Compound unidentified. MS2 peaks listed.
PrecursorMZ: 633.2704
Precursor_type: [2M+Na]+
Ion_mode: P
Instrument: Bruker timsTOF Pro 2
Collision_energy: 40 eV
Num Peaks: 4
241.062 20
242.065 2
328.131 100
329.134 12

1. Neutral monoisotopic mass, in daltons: 305.1409
2. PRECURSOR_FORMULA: C24H46N6NaO8S2+
3. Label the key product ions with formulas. 241.062 C8H14N2NaO3S+
4. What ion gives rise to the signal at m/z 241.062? C8H14N2NaO3S+
5. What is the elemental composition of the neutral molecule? C12H23N3O4S
6. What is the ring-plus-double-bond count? 3
7. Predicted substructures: sulfonamide, urea, piperidine, morpholine
8. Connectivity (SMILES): CS(=O)(=O)NCC1CCCCN1C(=O)N1CCOCC1
